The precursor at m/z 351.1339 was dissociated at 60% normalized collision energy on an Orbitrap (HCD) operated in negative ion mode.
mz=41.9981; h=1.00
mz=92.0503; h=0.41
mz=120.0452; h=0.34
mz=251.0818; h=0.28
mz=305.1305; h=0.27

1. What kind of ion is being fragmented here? [M-H]-
2. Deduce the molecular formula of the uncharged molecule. C20H20N2O4
3. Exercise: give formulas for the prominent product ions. 120.0452 C7H6NO-; 92.0503 C6H6N-; 41.9981 CNO-
4. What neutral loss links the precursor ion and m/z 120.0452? C13H13NO3
5. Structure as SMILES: O=C(O)c1cccc(C(=O)Nc2cccc(C(=O)N3CCCCC3)c2)c1
